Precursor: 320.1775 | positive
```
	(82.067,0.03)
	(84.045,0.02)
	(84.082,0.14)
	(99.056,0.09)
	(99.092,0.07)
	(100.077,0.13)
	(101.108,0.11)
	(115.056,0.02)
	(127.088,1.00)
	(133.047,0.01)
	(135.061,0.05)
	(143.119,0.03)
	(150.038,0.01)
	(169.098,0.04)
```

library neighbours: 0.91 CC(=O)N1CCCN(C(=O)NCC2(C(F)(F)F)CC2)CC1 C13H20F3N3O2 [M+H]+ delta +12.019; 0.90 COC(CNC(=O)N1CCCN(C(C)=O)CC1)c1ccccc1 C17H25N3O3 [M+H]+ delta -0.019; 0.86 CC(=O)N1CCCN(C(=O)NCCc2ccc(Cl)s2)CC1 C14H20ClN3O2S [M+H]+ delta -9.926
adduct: [M+H]+
formula: C17H22FN3O2
precursor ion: C17H23FN3O2+
fragments: 169.098 C8H13N2O2+; 135.061 C9H8F+; 127.088 C6H11N2O+; 101.108 C5H13N2+; 100.077 C5H10NO+; 99.092 C5H11N2+; 99.056 C4H7N2O+; 84.082 C5H10N+
smiles: C(C)(=O)N1CCCN(C(=O)NC2CC2c2cccc(F)c2)CC1
instrument: Bruker timsTOF Pro 2
collision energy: 40 eV
ccs: 174.3
